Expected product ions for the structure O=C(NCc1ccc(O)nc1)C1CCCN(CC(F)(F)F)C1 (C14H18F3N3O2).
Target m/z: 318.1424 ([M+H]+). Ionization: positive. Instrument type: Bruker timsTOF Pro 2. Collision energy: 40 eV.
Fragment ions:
strong (>30%): 166.0845 [C7H11F3N+] 108.0450
medium (5-30%): 138.0532 [C5H7F3N+] 194.0798 [C8H11F3NO+] 80.0505
weak (<5%): 126.0535 [C4H7F3N+] 110.0219 [C3H3F3N+] 125.0716
